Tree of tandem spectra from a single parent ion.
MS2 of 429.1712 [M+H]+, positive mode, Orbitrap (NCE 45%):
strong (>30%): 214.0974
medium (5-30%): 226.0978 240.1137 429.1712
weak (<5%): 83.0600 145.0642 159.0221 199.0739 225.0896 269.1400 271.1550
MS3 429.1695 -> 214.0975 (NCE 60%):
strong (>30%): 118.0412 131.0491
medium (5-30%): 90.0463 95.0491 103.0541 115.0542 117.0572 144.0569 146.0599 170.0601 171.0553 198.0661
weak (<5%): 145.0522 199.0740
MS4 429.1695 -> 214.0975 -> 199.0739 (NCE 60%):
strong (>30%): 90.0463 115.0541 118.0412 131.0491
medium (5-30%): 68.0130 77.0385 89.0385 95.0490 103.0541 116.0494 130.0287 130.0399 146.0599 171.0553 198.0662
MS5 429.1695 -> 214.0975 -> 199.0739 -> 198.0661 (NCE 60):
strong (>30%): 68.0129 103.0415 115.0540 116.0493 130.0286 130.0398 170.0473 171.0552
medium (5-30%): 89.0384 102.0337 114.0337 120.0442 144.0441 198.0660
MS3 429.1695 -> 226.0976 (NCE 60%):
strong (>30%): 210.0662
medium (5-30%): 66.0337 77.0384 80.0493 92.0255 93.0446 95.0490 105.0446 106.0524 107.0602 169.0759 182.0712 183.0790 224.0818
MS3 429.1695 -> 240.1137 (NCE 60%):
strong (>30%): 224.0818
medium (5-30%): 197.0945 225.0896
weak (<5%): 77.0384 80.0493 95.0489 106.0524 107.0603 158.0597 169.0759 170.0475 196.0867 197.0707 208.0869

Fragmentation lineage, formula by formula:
C20H25N6O3S+ -(C8H13N3O2S)-> C12H12N3O+ -(CH3)-> C11H9N3O+ -(H)-> C11H8N3O+
C20H25N6O3S+ -(C7H13N3O2S)-> C13H12N3O+
C20H25N6O3S+ -(C6H11N3O2S)-> C14H14N3O+
1. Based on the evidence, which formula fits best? C20H24N6O3S
2. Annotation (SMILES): c1(C)[nH]nc(C)c1S(=O)(=O)N(C)C1CN(c2ccc(-c3ccccc3OC)nn2)C1
